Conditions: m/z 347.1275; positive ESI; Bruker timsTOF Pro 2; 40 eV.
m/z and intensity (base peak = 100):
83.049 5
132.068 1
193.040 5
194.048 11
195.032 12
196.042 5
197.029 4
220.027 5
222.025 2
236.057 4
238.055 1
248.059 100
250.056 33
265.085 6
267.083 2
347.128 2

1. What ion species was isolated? [M+H]+
2. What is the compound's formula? C17H19ClN4O2
3. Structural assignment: CC1CC1C(=O)NCCC(=O)Nc1ccc(-n2ccnc2)c(Cl)c1
